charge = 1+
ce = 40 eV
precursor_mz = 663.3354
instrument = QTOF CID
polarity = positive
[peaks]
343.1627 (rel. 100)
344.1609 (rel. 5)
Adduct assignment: [2M+Na]+. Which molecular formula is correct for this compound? C17H24N2O4. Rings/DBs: 7.
